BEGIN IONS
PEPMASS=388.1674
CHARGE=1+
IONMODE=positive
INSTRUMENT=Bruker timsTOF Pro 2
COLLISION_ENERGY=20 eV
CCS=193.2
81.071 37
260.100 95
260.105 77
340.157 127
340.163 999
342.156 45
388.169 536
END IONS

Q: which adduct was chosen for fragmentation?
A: [M+H]+
Q: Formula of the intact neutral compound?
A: C18H24F3N3OS
Q: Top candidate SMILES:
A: CSC1CCCC(NC(=O)C2CCc3nc(C)nc(C(F)(F)F)c3C2)C1
